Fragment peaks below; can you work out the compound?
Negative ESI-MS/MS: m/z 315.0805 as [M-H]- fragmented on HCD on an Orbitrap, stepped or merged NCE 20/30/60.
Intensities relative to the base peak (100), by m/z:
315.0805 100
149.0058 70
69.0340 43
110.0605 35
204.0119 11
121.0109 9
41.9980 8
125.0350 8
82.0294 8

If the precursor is [M-H]-, then M = 315.0805 + 1.0073 = 316.0878 Da.
My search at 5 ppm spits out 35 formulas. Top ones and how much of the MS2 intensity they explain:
C16H16N2O3S -1.2 ppm, 100%
C11H17ClN6OS +1.5 ppm, 100%
C10H17N6O2PS +2.0 ppm, 100%
Rather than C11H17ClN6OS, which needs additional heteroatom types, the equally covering C16H16N2O3S is selected (-1.2 ppm, RDBE 10).
Diagnostic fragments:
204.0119 C10H6NO2S-, loss of C6H9NO
149.0058 C8H5OS-, loss of C8H10N2O2
121.0109 C7H5S-, loss of C9H10N2O3
110.0605 C6H8NO-, loss of C10H7NO2S
82.0294 C4H4NO-, loss of C12H11NO2S
69.0340 C4H5O-, loss of C12H10N2O2S
41.9980 CNO-, loss of C15H15NO2S; cyanate
The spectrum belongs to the C16H16N2O3S compound Cc1noc(C)c1CC(=O)NCc1cc(-c2ccco2)cs1.
